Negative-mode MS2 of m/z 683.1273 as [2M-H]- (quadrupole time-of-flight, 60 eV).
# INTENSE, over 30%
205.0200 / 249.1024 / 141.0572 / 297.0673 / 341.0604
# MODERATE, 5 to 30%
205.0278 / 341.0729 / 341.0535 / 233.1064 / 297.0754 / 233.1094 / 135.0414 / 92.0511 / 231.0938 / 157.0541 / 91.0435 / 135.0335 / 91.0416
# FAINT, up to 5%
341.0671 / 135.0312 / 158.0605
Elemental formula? C17H14N2O4S. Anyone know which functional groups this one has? carboxylic acid, aniline nitrogen, sulfonamide, benzene ring, pyridine. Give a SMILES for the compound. c1cnc2c(S(=O)(=O)Nc3cccc(C(=O)O)c3)cc(C)cc2c1. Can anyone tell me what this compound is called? 3-(6-methylquinoline-8-sulfonamido)benzoic acid.
